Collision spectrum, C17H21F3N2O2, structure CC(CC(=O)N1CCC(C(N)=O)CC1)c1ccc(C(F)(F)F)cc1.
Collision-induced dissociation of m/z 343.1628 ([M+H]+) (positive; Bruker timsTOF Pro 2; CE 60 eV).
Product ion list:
133.0455	100
153.0516	63
112.0761	45	C6H10NO+
159.0422	43	C8H6F3+
84.0808	35	C5H10N+
173.0575	23	C9H8F3+
94.0655	11	C6H8N+
109.0452	8	C7H6F+
127.0359	4	C7H5F2+
77.0390	2	C6H5+
CCS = 179.1
